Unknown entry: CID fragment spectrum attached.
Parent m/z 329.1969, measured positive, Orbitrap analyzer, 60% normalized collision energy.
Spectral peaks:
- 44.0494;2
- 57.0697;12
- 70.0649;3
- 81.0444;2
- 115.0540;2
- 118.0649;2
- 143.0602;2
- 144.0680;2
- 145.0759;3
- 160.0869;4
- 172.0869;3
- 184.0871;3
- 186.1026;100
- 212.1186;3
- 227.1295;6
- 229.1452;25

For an [M+H]+ ion, the uncharged species has mass 329.1969 - 1.0073 = 328.1896 Da.
A 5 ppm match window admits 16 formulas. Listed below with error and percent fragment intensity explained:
C18H24N4O2 -0.9 ppm, 100%
C10H28N6O4S +1.1 ppm, 74%
C9H26FN8O2P -1.3 ppm, 93%
C11H21FN10O +3.8 ppm, 37%
C15H25FN4O3 -4.4 ppm, 31%
Best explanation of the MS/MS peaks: C18H24N4O2 (-0.9 ppm, RDBE 9).
Explaining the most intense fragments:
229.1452 C13H17N4+, loss of C5H8O2 (Boc group as isobutene + CO2)
227.1295 C13H15N4+, loss of C5H10O2
186.1026 C11H12N3+, loss of C7H13NO2
184.0871 C11H10N3+, loss of C7H15NO2
172.0869 C10H10N3+, loss of C8H15NO2
160.0869 C9H10N3+, loss of C9H15NO2
145.0759 C9H9N2+, loss of C9H16N2O2
57.0697 C4H9+, loss of C14H16N4O2; butyl cation
Portions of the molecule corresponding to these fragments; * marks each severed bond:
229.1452 *N1CCN(c2cc(-c3ccccc3)[nH]n2)CC1
227.1295 *N1CCN(c2cc(-c3ccccc3)[nH]n2)CC1
160.0869 *N(*)c1cc(-c2ccccc2)[nH]n1
145.0759 *c1cc(-c2ccccc2)[nH]n1
The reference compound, c1cccc(-c2cc(N3CCN(C(=O)OC(C)(C)C)CC3)n[nH]2)c1, has the formula C18H24N4O2.
